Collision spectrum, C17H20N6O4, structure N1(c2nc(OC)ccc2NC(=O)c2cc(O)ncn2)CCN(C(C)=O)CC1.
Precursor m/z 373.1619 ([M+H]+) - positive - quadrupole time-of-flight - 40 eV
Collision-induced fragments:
**Medium** 235.1191 [C11H15N4O2+] / 217.1089 [C11H13N4O+] / 177.0539 / 164.0826 [C8H10N3O+] / 112.0765 [C6H10NO+]
**Tall** 331.1522 [C15H19N6O3+] / 288.1101 [C13H14N5O3+] / 273.0863 / 270.0992 [C13H12N5O2+] / 244.0835 [C11H10N5O2+] / 192.0771 [C9H10N3O2+] / 150.0669 [C7H8N3O+]
